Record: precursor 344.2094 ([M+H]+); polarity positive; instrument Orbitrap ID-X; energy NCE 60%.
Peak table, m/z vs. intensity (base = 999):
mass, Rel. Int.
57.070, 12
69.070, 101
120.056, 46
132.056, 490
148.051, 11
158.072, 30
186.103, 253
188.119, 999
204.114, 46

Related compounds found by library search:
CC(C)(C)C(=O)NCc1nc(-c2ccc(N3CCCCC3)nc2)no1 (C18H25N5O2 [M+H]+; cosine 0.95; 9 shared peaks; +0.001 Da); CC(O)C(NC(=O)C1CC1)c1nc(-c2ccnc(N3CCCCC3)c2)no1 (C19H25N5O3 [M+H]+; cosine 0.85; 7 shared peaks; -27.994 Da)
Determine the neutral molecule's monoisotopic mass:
343.2008
Which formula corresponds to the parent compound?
C18H25N5O2
Composition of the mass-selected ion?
C18H26N5O2+
Single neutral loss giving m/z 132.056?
C11H20N2O2
Best-matching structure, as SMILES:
CCCCN(C)C(=O)c1nc(-c2ccnc(N3CCCCC3)c2)no1
Known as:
N-BUTYL-N-METHYL-3-[2-(PIPERIDIN-1-YL)PYRIDIN-4-YL]-1,2,4-OXADIAZOLE-5-CARBOXAMIDE
